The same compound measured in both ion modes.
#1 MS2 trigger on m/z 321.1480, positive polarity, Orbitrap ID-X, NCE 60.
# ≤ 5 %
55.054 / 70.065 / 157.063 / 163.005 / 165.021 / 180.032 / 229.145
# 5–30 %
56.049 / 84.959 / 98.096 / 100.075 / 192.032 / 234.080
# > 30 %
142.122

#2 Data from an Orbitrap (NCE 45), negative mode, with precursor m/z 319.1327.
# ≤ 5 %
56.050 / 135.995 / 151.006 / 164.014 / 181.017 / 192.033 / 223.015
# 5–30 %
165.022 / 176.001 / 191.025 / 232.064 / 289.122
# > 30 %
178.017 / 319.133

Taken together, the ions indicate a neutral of 320.1407 from 321.1480 as [M+H]+, 320.1400 from 319.1327 as [M-H]-.
Q: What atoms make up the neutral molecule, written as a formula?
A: C16H21ClN4O
Q: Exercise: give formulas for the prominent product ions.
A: from the [M+H]+ precursor, 234.080 C12H13ClN3+, 192.032 C9H7ClN3+, 142.122 C8H16NO+, 100.075 C5H10NO+, 98.096 C6H12N+
Q: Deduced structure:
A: Clc1ccc2c(NCCCCN3CCOCC3)ncnc2c1
